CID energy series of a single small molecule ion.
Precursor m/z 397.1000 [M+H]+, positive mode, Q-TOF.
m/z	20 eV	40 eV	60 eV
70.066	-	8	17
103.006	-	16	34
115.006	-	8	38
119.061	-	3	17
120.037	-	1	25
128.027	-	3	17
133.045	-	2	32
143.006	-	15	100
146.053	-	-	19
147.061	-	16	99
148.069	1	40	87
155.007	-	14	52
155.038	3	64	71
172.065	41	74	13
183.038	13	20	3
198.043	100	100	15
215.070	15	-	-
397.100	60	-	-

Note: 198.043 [C8H9ClN3O+] is the top peak at low CE, replaced by 143.006 [C7H5ClF+] once the energy is high.
- Assigned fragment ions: 215.070 C8H12ClN4O+; 198.043 C8H9ClN3O+; 183.038 C10H9ClF+; 155.007 C8H5ClF+; 148.069 C10H9F+; 147.061 C10H8F+; 146.053 C10H7F+; 143.006 C7H5ClF+
- Deduce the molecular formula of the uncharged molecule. C18H19Cl2FN4O
- Write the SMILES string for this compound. O=C(NCC1(c2ccc(F)cc2Cl)CC1)N1CCC(n2cc(Cl)cn2)C1
